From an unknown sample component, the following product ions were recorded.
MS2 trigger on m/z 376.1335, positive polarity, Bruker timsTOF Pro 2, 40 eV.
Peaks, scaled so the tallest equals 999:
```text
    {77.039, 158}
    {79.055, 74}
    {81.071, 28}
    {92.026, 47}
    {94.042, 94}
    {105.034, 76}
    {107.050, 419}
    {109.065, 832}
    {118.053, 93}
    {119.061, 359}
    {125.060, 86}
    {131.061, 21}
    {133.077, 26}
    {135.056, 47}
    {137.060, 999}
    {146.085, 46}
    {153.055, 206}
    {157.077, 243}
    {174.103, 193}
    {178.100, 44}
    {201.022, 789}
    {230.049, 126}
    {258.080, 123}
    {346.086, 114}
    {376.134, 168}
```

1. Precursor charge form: [M+H]+
2. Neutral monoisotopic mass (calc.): 375.1253
3. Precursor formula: C18H22N3O4S+
4. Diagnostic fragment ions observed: 77.039 = phenyl
5. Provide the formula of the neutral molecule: C18H21N3O4S
6. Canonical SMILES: COc1ccc(OC)c(S(=O)(=O)NCCCn2cnc3ccccc32)c1
7. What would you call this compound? N-[3-(1H-1,3-benzodiazol-1-yl)propyl]-2,5-dimethoxybenzene-1-sulfonamide
